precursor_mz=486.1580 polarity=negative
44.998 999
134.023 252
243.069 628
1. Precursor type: [M+HCOO]-
2. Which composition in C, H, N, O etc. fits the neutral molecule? C25H20FN5O2
3. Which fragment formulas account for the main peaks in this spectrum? 243.069 C12H8FN4O-, 134.023 C5H2N4O-
4. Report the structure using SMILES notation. O=C(NCCn1ncc2c(=O)n(Cc3ccc(F)cc3)cnc21)c1cccc2ccccc12
5. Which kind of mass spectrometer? Orbitrap ID-X
6. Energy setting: 60% (normalized)
